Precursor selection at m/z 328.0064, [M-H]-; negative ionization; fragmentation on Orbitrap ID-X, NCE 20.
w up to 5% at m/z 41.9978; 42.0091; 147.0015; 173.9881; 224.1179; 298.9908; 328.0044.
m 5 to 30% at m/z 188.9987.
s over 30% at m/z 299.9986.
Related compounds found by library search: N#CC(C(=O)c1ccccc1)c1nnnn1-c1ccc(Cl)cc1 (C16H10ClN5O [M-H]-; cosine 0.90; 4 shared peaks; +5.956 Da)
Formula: C14H8ClN5OS
Structure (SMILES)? Clc1ccc(-n2nnnc2-c2cnoc2-c2cccs2)cc1
Structure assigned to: 1-(4-chlorophenyl)-5-[5-(2-thienyl)-4-isoxazolyl]-1H-tetraazole
